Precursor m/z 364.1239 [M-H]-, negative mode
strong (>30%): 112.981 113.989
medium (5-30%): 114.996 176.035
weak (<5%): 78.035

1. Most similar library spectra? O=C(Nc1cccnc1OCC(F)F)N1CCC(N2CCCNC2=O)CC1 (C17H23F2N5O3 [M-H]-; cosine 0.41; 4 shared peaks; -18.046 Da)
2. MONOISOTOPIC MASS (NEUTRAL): 365.1310
3. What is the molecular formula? C19H19N5OS
4. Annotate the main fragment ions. 78.035 C5H4N-
5. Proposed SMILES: O=C(NCc1nnc(-c2ccccc2)s1)N1CCCC1c1ccncc1
6. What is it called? N-[(5-phenyl-1,3,4-thiadiazol-2-yl)methyl]-2-(pyridin-4-yl)pyrrolidine-1-carboxamide
7. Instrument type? Bruker timsTOF Pro 2
8. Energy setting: 60 eV
9. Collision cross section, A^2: 190.9
